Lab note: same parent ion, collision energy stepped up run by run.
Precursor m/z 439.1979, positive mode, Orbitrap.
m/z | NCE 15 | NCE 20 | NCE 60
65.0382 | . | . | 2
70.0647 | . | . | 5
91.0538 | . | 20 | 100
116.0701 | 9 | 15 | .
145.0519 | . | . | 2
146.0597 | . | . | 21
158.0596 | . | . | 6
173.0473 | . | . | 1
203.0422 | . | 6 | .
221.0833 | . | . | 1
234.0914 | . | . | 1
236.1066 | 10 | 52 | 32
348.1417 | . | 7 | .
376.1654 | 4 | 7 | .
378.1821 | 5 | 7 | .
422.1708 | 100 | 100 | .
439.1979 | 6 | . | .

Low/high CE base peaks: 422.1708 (C23H24N3O5+) / 91.0538 (C7H7+).
Ionization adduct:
[M+H]+
Annotated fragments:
422.1708 C23H24N3O5+; 236.1066 C16H14NO+; 146.0597 C9H8NO+; 116.0701 C5H10NO2+; 91.0538 C7H7+
Formula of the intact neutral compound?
C23H26N4O5
Give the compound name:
EiM08-12174
Translate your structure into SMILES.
NC(=O)NCCCC(NC(=O)Cn1ccc2ccc(OCc3ccccc3)cc21)C(=O)O
